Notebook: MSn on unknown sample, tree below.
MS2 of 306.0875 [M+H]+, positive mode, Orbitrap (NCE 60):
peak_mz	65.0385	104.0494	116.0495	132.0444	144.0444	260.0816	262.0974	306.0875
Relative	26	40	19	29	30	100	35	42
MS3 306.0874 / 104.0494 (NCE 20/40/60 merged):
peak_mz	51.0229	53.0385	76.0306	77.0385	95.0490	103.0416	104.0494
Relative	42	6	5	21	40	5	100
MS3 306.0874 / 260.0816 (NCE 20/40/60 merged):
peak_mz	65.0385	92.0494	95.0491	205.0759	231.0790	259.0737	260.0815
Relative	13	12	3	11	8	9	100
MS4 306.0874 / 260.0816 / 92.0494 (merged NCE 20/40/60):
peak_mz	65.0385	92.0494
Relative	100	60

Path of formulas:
C17H12N3O3+, minus C10H6N2O3 gives C7H6N+
C17H12N3O3+, minus CH2O2 gives C16H10N3O+, minus C10H4N2O gives C6H6N+
Question: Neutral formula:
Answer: C17H11N3O3
Question: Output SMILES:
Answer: O=C(O)c1cccc(Nc2ncnc3c2oc2ccccc23)c1
Question: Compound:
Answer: 3-([1]benzofuro[3,2-d]pyrimidin-4-ylamino)benzoic acid
